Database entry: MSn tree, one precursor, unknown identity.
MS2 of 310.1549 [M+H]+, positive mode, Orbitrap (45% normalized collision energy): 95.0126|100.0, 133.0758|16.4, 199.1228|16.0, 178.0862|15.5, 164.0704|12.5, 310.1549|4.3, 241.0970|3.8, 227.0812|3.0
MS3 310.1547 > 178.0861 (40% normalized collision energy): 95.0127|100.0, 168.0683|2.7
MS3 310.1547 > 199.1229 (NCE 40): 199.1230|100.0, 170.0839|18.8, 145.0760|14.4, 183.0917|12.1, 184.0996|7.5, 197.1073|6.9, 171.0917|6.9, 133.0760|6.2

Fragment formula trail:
C18H20N3O2+ -(C8H8N2)-> C10H12NO2+
C18H20N3O2+ -(C5H5NO2)-> C13H15N2+
1. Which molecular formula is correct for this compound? C18H19N3O2
2. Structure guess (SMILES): Cn1c(C2CCCCN2C(=O)c2ccco2)nc2ccccc21
3. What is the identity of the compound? furan-2-yl[2-(1-methyl-1H-benzimidazol-2-yl)piperidin-1-yl]methanone
